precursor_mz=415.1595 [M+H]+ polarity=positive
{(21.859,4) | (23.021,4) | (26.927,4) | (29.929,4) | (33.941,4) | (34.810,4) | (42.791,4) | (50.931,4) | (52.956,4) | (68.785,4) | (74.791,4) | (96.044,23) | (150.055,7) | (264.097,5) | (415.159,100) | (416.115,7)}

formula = C18H21F3N4O4
name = 1-{4-methoxy-4-[3-(2,2,2-trifluoroethyl)-1,2,4-oxadiazol-5-yl]piperidin-1-yl}-2-(pyridin-3-yloxy)propan-1-one
smiles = COC1(c2nc(CC(F)(F)F)no2)CCN(C(=O)C(C)Oc2cccnc2)CC1
instrument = Bruker timsTOF Pro 2
collision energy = 20/40/60 eV combined
ccs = 240.8
